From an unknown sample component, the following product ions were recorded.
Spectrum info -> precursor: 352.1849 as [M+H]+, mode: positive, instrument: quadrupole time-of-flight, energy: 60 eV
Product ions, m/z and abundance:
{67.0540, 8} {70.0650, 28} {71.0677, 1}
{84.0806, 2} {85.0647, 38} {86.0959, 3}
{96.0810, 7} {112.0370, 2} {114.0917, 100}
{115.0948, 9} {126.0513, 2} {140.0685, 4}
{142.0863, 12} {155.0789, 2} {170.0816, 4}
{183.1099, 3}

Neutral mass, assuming [M+H]+: 352.1849 - 1.0073 = 351.1776 Da.
formula_candidates=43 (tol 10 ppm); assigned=C15H24F3N3O3; error=+1.8 ppm; rdbe=4
How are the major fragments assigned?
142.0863 C7H12NO2+, loss of C8H13F3N2O
114.0917 C6H12NO+, loss of C9H13F3N2O2
85.0647 C5H9O+, loss of C10H16F3N3O2
70.0650 C4H8N+, loss of C11H17F3N2O3
67.0540 C5H7+, loss of C10H18F3N3O3
Fragment-to-structure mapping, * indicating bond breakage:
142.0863 *CN1CCCCC(O)C1=O
85.0647 *CCCCC(*)O
ID: O=C(CN1CCCCC(O)C1=O)N1CCCN(CC(F)(F)F)CC1  FORMULA: C15H24F3N3O3
